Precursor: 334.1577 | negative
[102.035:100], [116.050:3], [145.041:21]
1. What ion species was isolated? [M-H]-
2. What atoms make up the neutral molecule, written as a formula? C20H21N3O2
3. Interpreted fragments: 145.041 C8H5N2O-, 116.050 C8H6N-, 102.035 C7H4N-
4. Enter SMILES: N#Cc1ccc(C(=O)NCc2ccccc2CN2CCC(O)C2)cc1
5. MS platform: Bruker timsTOF Pro 2
6. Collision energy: 40 eV
7. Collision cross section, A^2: 181.4
